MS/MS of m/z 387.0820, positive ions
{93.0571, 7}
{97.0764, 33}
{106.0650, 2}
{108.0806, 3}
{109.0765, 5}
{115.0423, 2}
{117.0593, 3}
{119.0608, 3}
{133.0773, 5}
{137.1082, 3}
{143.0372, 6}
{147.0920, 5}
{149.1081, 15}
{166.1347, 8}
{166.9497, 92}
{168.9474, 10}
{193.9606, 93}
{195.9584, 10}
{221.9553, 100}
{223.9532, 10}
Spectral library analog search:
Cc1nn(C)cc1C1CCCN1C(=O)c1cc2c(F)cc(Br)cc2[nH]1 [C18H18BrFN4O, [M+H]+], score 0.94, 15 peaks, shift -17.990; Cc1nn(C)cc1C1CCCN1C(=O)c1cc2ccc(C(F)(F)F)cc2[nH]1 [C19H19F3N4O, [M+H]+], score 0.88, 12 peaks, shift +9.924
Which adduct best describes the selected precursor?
[M+H]+
Formula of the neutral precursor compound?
C18H19BrN4O
Give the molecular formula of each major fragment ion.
221.9553 C9H5BrNO+; 193.9606 C8H5BrN+; 166.1347 C9H16N3+; 149.1081 C9H13N2+; 147.0920 C9H11N2+; 109.0765 C6H9N2+; 97.0764 C5H9N2+; 93.0571 C6H7N+
Substructures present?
amide; benzene ring; indole; pyrrolidine; pyrazole; aryl bromide
Best-matching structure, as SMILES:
Cc1nn(C)cc1C1CCCN1C(=O)c1cc2c(Br)cccc2[nH]1
MS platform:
Bruker timsTOF Pro 2
Which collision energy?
60 eV
Collision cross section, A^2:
192.4
